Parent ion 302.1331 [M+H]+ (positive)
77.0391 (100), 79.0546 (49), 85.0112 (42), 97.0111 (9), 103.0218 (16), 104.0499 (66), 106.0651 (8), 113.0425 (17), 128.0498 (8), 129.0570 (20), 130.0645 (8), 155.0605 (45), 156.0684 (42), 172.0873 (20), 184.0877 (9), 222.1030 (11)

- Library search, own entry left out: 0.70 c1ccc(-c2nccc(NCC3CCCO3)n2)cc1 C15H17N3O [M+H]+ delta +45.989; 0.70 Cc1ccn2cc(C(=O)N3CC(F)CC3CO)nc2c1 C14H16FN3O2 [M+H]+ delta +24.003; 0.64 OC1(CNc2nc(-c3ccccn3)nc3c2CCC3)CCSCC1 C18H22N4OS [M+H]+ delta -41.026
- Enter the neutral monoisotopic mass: 301.1249
- Top-ranked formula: C16H19N3OS
- What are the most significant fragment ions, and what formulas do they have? 156.0684 C10H8N2+; 155.0605 C10H7N2+; 85.0112 C4H5S+; 79.0546 C6H7+; 77.0391 C6H5+
- Inferred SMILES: OC1(CNc2ccnc(-c3ccccc3)n2)CCSCC1
- MS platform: Bruker timsTOF Pro 2
- Which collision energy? 60 eV
- Collision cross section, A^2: 176.3
